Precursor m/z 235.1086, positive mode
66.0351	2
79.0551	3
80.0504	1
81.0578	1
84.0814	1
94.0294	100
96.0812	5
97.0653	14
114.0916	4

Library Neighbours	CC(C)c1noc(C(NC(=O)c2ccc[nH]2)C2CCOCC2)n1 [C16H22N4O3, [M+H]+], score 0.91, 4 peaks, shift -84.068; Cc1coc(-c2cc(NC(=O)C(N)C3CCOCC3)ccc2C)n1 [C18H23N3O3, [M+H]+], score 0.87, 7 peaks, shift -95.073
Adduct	[M+H-H2O]+
Neutral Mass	252.1110
Candidate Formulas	C9H17FN2O5 (-1.0 ppm), C12H16N2O4 (+3.5 ppm), C10H13FN6O (-6.3 ppm), C7H17ClN6O2 (+6.9 ppm), C9H20N2O4S (-9.9 ppm); 15 CHNOPSFCl formulas within 10 ppm
Formula	C12H16N2O4
Rdbe	6
Smiles	C(NC(=O)c1ccc[nH]1)C1(C(=O)O)CCOCC1
Instrument	Bruker timsTOF Pro 2
Collision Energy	40 eV
Ccs	155.4
